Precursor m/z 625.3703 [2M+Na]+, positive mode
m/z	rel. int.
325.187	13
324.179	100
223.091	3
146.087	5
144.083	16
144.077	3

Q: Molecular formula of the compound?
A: C16H23N5O
Q: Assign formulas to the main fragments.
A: 324.179 C16H23N5NaO+
Q: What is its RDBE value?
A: 8
Q: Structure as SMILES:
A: n1nn(-c2ccccc2)cc1C(C)NC(=O)CN(C)C(C)C
Q: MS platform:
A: Bruker timsTOF Pro 2
Q: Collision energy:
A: 60 eV
Q: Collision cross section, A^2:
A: 261.4
